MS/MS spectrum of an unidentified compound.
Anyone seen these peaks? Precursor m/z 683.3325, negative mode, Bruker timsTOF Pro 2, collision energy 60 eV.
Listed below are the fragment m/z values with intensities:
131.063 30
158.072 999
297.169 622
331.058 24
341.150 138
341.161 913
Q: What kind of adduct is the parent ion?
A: [2M-H]-
Q: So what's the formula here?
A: C18H22N4O3
Q: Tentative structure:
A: Cc1cc(-n2cncn2)ccc1C(=O)N1CCCCC1CCC(=O)O
